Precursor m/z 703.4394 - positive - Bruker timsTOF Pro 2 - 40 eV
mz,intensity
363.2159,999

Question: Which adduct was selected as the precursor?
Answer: [2M+Na]+
Question: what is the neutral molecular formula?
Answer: C20H28N4O
